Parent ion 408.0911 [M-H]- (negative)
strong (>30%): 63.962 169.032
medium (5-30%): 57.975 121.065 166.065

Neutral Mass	409.0984
Formula	C22H19NO5S
Precursor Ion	C22H18NO5S-
Groups	carboxylic acid; aniline nitrogen; sulfonamide; benzene ring; furan
Smiles	CCc1ccc(S(=O)(=O)Nc2cc3c(C(=O)O)c(C)oc3c3ccccc23)cc1
Instrument	Orbitrap ID-X
Collision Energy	NCE 60%
